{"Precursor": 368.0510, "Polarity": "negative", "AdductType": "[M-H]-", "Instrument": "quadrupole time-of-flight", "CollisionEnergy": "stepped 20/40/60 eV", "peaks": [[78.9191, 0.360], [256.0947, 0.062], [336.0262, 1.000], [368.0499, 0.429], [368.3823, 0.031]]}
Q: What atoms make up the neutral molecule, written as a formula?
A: C16H20BrNO4
Q: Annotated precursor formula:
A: C16H19BrNO4-
Q: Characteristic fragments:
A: 78.9191 = bromide
Q: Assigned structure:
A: COc1ccc(Br)c(C(=O)N2CCCC(CCC(=O)O)C2)c1
Q: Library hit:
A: 3-[1-(2-bromo-5-methoxybenzoyl)piperidin-3-yl]propanoic acid
